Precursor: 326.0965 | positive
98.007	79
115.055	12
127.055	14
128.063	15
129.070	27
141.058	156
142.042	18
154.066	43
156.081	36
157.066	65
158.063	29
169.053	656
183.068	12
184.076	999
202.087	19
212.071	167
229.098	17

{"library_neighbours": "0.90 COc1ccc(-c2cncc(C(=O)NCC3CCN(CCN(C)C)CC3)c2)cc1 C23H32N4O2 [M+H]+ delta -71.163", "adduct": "[M+H]+", "formula": "C17H15N3O2S", "fragments": "212.071 C13H10NO2+; 184.076 C12H10NO+; 169.053 C11H7NO+", "smiles": "COc1ccc(-c2cncc(C(=O)NCc3cscn3)c2)cc1", "instrument": "Bruker timsTOF Pro 2", "collision_energy": "40 eV", "ccs": "184.8"}
